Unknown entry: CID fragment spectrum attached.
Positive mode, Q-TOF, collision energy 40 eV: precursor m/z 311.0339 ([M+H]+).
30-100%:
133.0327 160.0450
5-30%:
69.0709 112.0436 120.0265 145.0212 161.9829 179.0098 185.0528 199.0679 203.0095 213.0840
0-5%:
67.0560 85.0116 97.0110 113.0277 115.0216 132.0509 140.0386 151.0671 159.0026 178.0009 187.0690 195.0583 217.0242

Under [M+H]+, neutral M equals 311.0339 - 1.0073 = 310.0266 Da.
92 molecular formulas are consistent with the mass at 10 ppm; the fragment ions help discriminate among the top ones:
C7H13F3N2O4S2 -0.8 ppm, 97%
C9H11FN2O7S -1.5 ppm, 95%
C10H12F2N2O3S2 +2.8 ppm, 100%
C6H11F4N4O2PS -3.3 ppm, 98%
Fragments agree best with C10H12F2N2O3S2, which has 5 rings plus double bonds and a +2.8 ppm error.
Fragment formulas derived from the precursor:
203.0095 C7H5F2N2OS+, loss of C3H8O2S
161.9829 C5H2F2NOS+, loss of C5H11NO2S
145.0212 C5H3F2N2O+, loss of C5H10O2S2
133.0327 C5H9O2S+, loss of C5H4F2N2OS
69.0709 C5H9+, loss of C5H4F2N2O3S2
Putative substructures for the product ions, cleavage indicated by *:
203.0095 *CCSc1nc(O)cc(C(F)F)n1
145.0212 *c1nc(O)cc(C(F)F)n1
133.0327 *CCC1CS(=O)(=O)C1
The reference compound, O=S1(=O)CC(CCSc2nc(O)cc(C(F)F)n2)C1, has the formula C10H12F2N2O3S2.
